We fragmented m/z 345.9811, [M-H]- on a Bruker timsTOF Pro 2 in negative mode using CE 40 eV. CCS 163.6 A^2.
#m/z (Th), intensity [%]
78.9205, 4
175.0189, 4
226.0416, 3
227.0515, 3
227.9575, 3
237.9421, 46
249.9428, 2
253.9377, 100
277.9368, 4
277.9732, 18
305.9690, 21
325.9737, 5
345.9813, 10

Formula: C12H9BrF3N3O
Diagnostic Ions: 78.9205 = bromide
Smiles: O=C(Nc1nc2cc(Br)c(F)cc2[nH]1)C1(C(F)F)CC1
